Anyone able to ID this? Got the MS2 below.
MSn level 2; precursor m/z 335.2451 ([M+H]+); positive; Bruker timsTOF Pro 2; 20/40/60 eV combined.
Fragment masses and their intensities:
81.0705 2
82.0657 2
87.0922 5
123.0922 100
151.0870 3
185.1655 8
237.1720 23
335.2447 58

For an [M+H]+ ion, the uncharged species has mass 335.2451 - 1.0073 = 334.2378 Da.
12 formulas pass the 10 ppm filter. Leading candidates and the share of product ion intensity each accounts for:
C11H30N10S +0.8 ppm, 76%
C18H30N4O2 +2.8 ppm, 100%
C11H27FN10O +7.4 ppm, 98%
C13H28F2N8 -8.0 ppm, 76%
C23H30N2 -9.2 ppm, 76%
Coverage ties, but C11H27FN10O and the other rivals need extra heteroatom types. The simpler C18H30N4O2 is right (+2.8 ppm; RDBE 6).
Subformula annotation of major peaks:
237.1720 C12H21N4O+, loss of C6H10O
185.1655 C10H21N2O+, loss of C8H10N2O
123.0922 C7H11N2+, loss of C11H20N2O2
87.0922 C4H11N2+, loss of C14H20N2O2
Fragment-to-structure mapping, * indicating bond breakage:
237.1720 *N1CCN(C(=O)C(C)c2c(C)n[nH]c2C)CC1
185.1655 *N1CCN(C(=O)CCC(C)C)CC1
123.0922 *C(C)c1c(C)n[nH]c1C
87.0922 *N1CCN(*)CC1
These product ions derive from Cc1n[nH]c(C)c1C(C)C(=O)N1CCN(C(=O)CCC(C)C)CC1, molecular formula C18H30N4O2.
